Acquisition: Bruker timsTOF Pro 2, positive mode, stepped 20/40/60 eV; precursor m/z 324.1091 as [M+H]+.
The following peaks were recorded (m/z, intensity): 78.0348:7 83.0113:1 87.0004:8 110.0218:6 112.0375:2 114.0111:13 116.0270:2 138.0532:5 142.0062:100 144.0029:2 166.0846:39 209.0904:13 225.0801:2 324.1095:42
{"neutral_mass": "323.1012", "precursor_ion": "C13H18ClF3N3O+", "fragments": "166.0846 C7H11F3N+, 142.0062 C6H5ClNO+, 138.0532 C5H7F3N+, 114.0111 C5H5ClN+, 110.0218 C3H3F3N+", "formula": "C13H17ClF3N3O", "rdbe": "5", "groups": "amide; tertiary amine; piperidine; trifluoromethyl; aryl chloride", "name": "4-chloro-1-methyl-N-[1-(2,2,2-trifluoroethyl)piperidin-3-yl]-1H-pyrrole-2-carboxamide", "smiles": "Cn1cc(Cl)cc1C(=O)NC1CCCN(CC(F)(F)F)C1"}
